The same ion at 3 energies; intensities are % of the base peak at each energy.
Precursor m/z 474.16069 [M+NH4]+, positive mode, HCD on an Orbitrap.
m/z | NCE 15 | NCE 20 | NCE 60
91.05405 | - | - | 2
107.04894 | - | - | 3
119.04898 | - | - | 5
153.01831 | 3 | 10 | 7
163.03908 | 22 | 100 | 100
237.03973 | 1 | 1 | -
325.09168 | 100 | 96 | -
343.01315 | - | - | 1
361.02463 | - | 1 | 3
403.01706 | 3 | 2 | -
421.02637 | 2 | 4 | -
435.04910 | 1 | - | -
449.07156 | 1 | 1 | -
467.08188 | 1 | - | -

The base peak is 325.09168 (C15H17O8+) when the collision energy is low and 163.03908 (C9H7O3+) when it is high.
Fragments	325.09168 C15H17O8+, 163.03908 C9H7O3+
Formula	C20H24O12
Smiles	O=c1ccc2ccc(OC3OC(COC4OCC(O)(CO)C4O)C(O)C(O)C3O)cc2o1
Name	apiosylskimmin
